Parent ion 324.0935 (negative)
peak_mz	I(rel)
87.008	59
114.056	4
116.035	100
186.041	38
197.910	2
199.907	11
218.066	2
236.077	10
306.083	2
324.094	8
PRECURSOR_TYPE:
[M-H]-
Monoisotopic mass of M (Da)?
325.1009
MolecularFormula:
C11H19NO10
Compound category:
Organooxygen compounds / Carbohydrates and carbohydrate conjugates
Which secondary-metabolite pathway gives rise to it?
Carbohydrates / Aminosugars and aminoglycosides / Aminosugars
SMILES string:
O=C(CO)NC1C(O)CC(O)(C(=O)O)OC1C(O)C(O)CO
What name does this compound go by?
3,5-Dideoxy-5-((Hydroxyacetyl)amino)-D-glycero-D-galacto-2-nonulosonic Acid
Instrument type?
Orbitrap ID-X
Collision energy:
NCE 20
